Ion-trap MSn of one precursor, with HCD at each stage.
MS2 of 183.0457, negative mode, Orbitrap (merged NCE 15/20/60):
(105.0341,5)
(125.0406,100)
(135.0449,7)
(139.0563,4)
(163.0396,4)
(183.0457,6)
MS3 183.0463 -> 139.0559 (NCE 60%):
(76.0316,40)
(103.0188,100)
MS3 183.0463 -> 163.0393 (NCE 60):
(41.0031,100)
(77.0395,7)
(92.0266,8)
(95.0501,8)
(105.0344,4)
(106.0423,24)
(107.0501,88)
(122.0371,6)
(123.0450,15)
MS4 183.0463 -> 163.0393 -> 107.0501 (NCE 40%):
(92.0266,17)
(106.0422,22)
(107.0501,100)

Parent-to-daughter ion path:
C9H8FO3- -(CO2)-> C8H8FO-
C9H8FO3- -(FH)-> C9H7O3- -(C2O2)-> C7H7O-
adduct	[M-H]-
formula	C9H9FO3
smiles	Cc1ccc(F)c(OCC(=O)O)c1
